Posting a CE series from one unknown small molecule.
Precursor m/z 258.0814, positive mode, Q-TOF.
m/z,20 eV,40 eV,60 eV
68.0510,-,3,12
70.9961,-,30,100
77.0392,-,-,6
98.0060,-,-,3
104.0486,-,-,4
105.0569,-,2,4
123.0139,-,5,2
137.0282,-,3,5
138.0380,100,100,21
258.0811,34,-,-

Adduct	[M+H]+
Fragments	138.0380 C7H8NS+
Formula	C12H11N5S
Smiles	N#Cc1cncnc1NCc1csc(C2CC2)n1
